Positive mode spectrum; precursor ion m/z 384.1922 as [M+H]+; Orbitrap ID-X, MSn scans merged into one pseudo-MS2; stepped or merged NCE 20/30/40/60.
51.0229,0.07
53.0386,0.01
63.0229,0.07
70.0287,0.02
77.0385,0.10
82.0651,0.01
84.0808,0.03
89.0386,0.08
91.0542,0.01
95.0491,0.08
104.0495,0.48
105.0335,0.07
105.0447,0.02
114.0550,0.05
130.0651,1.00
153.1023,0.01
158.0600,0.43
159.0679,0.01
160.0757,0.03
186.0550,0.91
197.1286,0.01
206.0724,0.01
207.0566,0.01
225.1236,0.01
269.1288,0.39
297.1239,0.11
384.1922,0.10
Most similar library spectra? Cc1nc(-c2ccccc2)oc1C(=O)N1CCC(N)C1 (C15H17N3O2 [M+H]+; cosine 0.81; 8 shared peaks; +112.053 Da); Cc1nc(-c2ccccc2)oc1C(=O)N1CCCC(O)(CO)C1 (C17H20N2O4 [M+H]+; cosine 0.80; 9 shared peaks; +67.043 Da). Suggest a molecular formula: C21H25N3O4. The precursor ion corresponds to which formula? C21H26N3O4+. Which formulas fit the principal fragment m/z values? 269.1288 C16H17N2O2+; 186.0550 C11H8NO2+; 158.0600 C10H8NO+; 130.0651 C9H8N+; 104.0495 C7H6N+. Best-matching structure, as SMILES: Cc1nc(-c2ccccc2)oc1C(=O)N1CCCCC1C(=O)N1CCOCC1.
